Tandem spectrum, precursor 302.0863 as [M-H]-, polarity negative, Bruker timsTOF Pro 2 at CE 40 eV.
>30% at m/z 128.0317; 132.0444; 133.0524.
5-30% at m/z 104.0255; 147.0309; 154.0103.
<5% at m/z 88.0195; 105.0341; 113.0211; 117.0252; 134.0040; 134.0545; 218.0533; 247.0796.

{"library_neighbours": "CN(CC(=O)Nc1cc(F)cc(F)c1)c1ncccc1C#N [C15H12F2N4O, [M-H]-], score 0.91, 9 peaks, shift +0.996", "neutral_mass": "303.0932", "formula": "C14H11F2N5O", "fragments": "133.0524 C6H5N4-, 132.0444 C8H6NO-, 128.0317 C6H4F2N-, 104.0255 C5H2N3-", "smiles": "CN(CC(=O)Nc1cc(F)cc(F)c1)c1nccnc1C#N", "name": "2-[(3-cyanopyrazin-2-yl)(methyl)amino]-N-(3,5-difluorophenyl)acetamide"}
